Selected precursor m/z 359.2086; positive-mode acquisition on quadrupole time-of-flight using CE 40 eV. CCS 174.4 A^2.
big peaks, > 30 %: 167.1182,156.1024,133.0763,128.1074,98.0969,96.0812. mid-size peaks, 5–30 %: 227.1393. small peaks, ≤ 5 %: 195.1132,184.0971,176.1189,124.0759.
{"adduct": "[M+H]+", "candidate_formulas": "C19H26N4O3 (+2.3 ppm), C14H24F2N8O (-7.8 ppm), C12H31FN6OS2 (+7.9 ppm); 44 CHNOPSFCl formulas within 10 ppm", "formula": "C19H26N4O3", "smiles": "COC1CCCCN(CC(=O)NCCn2c(C)nc3ccccc32)C1=O"}
